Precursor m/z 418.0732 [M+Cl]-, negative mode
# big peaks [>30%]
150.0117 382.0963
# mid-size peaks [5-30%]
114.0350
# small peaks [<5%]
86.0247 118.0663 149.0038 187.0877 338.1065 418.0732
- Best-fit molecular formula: C20H18ClN3O3
- Notes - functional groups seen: amide; carbamate; benzene ring; indole; aryl chloride
- Can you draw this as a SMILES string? CC(NC(=O)c1cc2cc(Cl)ccc2[nH]1)c1cccc(N2CCOC2=O)c1
- Instrument: Orbitrap ID-X, MSn scans merged into one pseudo-MS2
- Energy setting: stepped or merged NCE 15/20/40/60
